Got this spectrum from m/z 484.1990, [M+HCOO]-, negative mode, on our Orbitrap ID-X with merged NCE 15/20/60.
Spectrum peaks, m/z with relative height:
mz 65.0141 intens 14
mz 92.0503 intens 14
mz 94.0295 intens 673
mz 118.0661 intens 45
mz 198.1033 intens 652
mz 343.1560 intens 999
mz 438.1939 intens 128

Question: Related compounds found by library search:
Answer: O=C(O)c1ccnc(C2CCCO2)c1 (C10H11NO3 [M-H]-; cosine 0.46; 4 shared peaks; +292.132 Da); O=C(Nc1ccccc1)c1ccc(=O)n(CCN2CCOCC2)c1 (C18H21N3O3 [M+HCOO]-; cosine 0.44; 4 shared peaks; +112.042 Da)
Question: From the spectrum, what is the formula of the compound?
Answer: C26H25N5O2
Question: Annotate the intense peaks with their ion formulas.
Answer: 438.1939 C26H24N5O2-; 343.1560 C21H19N4O-; 198.1033 C12H12N3-; 118.0661 C8H8N-; 94.0295 C5H4NO-
Question: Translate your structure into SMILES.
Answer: O=C(Nc1cc(C2CC2)nn1-c1ccccc1)NC(Cn1ccccc1=O)c1ccccc1
